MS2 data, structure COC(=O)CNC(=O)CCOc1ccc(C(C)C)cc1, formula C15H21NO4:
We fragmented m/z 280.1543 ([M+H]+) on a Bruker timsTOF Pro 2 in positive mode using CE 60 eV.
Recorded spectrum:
mz,intensity
77.0389,100
79.0546,25
91.0548,53
93.0335,7
103.0543,22
107.0495,37
121.0290,14
149.0597,8
Collision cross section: 174.6
